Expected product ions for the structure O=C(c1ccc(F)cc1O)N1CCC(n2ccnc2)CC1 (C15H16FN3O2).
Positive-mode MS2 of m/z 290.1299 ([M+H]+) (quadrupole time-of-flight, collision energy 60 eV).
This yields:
[69.0454:13] C3H5N2+,[82.0657:2] C5H8N+,[83.0298:34] C5H4F+,[84.0815:20] C5H10N+,[111.0248:29] C6H4FO+,[139.0197:100] C7H4FO2+.
